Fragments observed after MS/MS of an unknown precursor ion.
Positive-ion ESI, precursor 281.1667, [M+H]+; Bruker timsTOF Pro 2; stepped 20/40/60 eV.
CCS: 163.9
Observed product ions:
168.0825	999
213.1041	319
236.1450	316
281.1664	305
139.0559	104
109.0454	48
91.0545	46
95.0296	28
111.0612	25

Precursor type [M+H]+; M(neutral) = 281.1667 - 1.0073 = 280.1594 Da.
There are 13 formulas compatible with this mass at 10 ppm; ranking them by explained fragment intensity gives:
C15H21FN2O2 +2.6 ppm, 100%
C18H20N2O +6.6 ppm, 95%
C10H24N4O3S +9.0 ppm, 92%
Evidence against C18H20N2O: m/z 109.0454 is matched only by C7H6F+ from C15H21FN2O2.
Taking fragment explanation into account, C15H21FN2O2 ranks highest (+2.6 ppm; RDBE 6).
Breaking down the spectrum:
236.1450 C14H19FNO+, loss of formamide (or NH3 + CO) (CH3NO)
213.1041 C10H14FN2O2+, loss of C5H8
168.0825 C9H11FNO+, loss of C6H11NO
139.0559 C8H8FO+, loss of C7H14N2O
109.0454 C7H6F+, loss of C8H16N2O2; fluorobenzyl
91.0545 C7H7+, loss of C8H15FN2O2
Annotated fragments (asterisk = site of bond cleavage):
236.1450 *CN(CCOc1ccccc1F)C1CCCC1
213.1041 *N(CCOc1ccccc1F)CC(N)=O
168.0825 *CN(*)CCOc1ccccc1F
139.0559 *CCOc1ccccc1F
In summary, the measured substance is NC(=O)CN(CCOc1ccccc1F)C1CCCC1, of composition C15H21FN2O2.
